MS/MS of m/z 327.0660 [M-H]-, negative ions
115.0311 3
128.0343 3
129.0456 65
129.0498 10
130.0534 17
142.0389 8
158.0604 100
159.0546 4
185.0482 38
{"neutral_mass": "328.0727", "formula": "C16H13ClN4O2", "fragments": "129.0456 C8H5N2-", "smiles": "COc1cc(Cl)ccc1C(=O)Nc1ccc(-c2nnc[nH]2)cc1", "instrument": "Bruker timsTOF Pro 2", "collision_energy": "60 eV", "ccs": "178.7"}
